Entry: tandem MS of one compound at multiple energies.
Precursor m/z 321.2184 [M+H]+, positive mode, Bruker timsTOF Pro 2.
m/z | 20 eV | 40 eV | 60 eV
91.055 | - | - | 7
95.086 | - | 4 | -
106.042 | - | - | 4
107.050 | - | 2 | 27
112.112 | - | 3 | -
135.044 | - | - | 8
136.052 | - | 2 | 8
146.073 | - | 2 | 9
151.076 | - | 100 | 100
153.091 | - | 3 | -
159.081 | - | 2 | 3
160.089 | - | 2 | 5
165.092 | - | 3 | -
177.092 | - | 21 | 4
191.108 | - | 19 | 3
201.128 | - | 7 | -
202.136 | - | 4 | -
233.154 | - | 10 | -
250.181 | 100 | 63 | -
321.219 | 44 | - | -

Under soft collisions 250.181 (C15H24NO2+) leads; under hard collisions 151.076 (C9H11O2+) leads.
Peak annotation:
250.181 C15H24NO2+, 191.108 C12H15O2+, 177.092 C11H13O2+, 151.076 C9H11O2+, 107.050 C7H7O+
Top-ranked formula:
C18H28N2O3
Candidate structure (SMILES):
COc1ccc(CCC2CCCCN2C(=O)C(C)N)cc1OC
